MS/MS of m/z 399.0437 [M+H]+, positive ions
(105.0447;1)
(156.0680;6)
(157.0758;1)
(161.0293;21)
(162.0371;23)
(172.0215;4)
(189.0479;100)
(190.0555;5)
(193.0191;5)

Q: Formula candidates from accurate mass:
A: C12H14ClF3N6S2 (+0.6 ppm), C17H13F3N2O2S2 (-1.6 ppm), C15H5ClF2N10 (+2.3 ppm), C8H12F5N6O3PS (+3.7 ppm); 123 CHNOPSFCl formulas within 5 ppm
Q: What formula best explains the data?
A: C17H13F3N2O2S2
Q: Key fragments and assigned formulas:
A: 189.0479 C10H9N2S+, 162.0371 C9H8NS+, 161.0293 C9H7NS+
Q: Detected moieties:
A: sulfonamide, benzene ring, pyridine, thiophene, trifluoromethyl
Q: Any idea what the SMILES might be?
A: c1c(CNS(=O)(=O)c2ccccc2C(F)(F)F)ccnc1-c1ccsc1
Q: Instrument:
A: Orbitrap ID-X
Q: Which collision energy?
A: 60% (normalized)
